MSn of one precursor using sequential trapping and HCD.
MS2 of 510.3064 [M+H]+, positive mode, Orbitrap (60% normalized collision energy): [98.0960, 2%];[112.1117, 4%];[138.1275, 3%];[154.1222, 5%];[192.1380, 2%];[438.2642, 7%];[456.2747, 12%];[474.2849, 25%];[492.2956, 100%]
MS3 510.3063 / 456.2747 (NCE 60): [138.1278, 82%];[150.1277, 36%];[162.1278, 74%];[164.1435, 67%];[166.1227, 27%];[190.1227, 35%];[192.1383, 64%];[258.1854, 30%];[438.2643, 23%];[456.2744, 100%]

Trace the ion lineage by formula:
C27H44NO8+, minus H6O3 gives C27H38NO5+
{"formula": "C27H43NO8", "smiles": "OC1(C)C2C(O)C(O)C3(O)C(CC45OC6(O)C(O)CCC4(C)C6CC(O)C35)C2CN2CC(C)CCC21", "name": "Germine"}
